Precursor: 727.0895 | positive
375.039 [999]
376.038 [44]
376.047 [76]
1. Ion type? [2M+Na]+
2. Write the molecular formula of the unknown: C16H11F3N2O2S
3. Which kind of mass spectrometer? Bruker timsTOF Pro 2
4. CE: 20 eV
